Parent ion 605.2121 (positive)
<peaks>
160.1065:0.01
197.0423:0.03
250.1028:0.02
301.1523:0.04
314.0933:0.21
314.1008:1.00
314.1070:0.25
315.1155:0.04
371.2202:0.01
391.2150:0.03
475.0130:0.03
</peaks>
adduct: [2M+Na]+
formula: C16H13N5O
groups: amide, nitrile, benzene ring, pyrazole, pyrimidine
smiles: Cc1ccn2ncc(C(=O)Nc3cc(C#N)ccc3C)c2n1
name: N-(5-cyano-2-methylphenyl)-5-methylpyrazolo[1,5-a]pyrimidine-3-carboxamide
instrument: Bruker timsTOF Pro 2
collision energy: stepped 20/40/60 eV
ccs: 236.7
